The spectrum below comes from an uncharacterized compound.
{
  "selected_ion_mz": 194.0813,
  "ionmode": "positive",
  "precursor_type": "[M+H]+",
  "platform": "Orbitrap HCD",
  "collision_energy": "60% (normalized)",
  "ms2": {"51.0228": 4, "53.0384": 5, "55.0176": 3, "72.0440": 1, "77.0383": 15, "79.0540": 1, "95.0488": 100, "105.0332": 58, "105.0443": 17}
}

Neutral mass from [M+H]+: 194.0813 - 1.0073 = 193.0740 Da.
How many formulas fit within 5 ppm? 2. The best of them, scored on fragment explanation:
C10H11NO3 +0.7 ppm, 91%
C8H13F2NS +1.8 ppm, 5%
m/z 105.0332 fits C10H11NO3 (as C7H5O+) and rules out C8H13F2NS.
Result: C10H11NO3 explains the most MS/MS signal at +0.7 ppm, RDBE 6.
How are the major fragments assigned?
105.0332 C7H5O+, loss of C3H7NO2; benzoyl
77.0383 C6H5+, loss of C4H7NO3; phenyl
Substructure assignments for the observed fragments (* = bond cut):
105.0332 *C(=O)c1ccccc1
77.0383 *c1ccccc1
Confirmed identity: Betamipron, C10H11NO3, O=C(O)CCNC(=O)c1ccccc1
Identify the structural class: Benzene and substituted derivatives
